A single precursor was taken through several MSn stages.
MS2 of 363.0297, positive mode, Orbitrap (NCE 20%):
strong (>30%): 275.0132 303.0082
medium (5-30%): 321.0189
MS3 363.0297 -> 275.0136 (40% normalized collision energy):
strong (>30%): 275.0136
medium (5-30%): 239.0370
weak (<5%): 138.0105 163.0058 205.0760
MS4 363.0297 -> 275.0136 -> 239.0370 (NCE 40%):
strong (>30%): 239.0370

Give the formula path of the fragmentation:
C17H13Cl2N2O3+ -(C3H4O3)-> C14H9Cl2N2+ -(ClH)-> C14H8ClN2+
ADDUCT: [M+H]+
FORMULA: C17H12Cl2N2O3
CLASS: Organoheterocyclic compounds > Benzodiazepines > 1,4-benzodiazepines
SMILES: CC(=O)OC1N=C(c2ccccc2Cl)c2cc(Cl)ccc2NC1=O
NAME: Lorazepam acetate
